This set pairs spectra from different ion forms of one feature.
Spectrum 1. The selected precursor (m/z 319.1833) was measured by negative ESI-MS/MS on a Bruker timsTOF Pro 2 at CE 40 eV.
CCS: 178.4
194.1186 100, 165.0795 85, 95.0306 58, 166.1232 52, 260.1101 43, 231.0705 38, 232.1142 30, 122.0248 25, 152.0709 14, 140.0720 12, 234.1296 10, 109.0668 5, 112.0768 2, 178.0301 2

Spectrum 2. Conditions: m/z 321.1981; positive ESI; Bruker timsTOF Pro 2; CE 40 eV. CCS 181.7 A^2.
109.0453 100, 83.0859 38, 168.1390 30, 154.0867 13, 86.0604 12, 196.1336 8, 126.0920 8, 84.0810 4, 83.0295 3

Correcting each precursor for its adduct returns 320.1906 from 319.1833 as [M-H]-, 320.1908 from 321.1981 as [M+H]+.
Q: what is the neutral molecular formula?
C18H25FN2O2
Can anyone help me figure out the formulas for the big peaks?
from the [M-H]- precursor, 260.1101 C15H15FNO2-; 194.1186 C11H16NO2-; 166.1232 C10H16NO-; 165.0795 C9H11NO2-; 95.0306 C6H4F-
2D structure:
O=C(NCc1ccc(F)cc1)C1(CC(=O)NC(C)C)CCCC1
